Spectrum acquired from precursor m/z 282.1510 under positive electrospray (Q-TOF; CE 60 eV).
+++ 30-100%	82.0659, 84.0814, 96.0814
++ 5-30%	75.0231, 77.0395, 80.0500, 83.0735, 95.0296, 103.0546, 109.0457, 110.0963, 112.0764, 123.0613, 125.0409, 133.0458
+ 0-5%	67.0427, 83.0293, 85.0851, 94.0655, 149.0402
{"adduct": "[M+H]+", "fragments": "96.0814 C6H10N+, 84.0814 C5H10N+, 82.0659 C5H8N+", "formula": "C15H20FNO3", "rdbe": "6", "groups": "amide, methoxy, benzene ring, pyrrolidine, aryl fluoride", "smiles": "COC(C)C(=O)N1CCCC1COc1ccc(F)cc1"}
